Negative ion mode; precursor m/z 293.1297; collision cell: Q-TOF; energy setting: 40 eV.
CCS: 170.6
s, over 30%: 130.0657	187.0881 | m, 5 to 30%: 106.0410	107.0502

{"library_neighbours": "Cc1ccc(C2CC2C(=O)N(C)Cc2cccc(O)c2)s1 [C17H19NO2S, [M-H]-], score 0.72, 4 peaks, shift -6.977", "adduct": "[M-H]-", "neutral_mass": "294.1368", "candidate_formulas": "C18H18N2O2 (+0.5 ppm), C12H23ClN2O4 (+8.0 ppm), C10H23ClN6S (-8.0 ppm), C16H17F3N2 (+8.8 ppm); 26 CHNOPSFCl formulas within 10 ppm", "formula": "C18H18N2O2", "fragments": "187.0881 C11H11N2O-, 130.0657 C9H8N-, 107.0502 C7H7O-, 106.0410 C7H6O-", "smiles": "CN(Cc1cccc(O)c1)C(=O)c1cccc2c1ccn2C"}
